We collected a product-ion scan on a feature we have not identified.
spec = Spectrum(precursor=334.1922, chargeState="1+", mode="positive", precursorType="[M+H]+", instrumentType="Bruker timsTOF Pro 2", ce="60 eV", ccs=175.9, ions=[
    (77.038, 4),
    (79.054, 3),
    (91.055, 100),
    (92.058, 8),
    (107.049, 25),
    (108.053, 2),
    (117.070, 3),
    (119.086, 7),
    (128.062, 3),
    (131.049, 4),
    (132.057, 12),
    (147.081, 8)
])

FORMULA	C21H23N3O
SMILES	c1ccc(Cn2ccnc2CNC2CCCOc3ccccc32)cc1
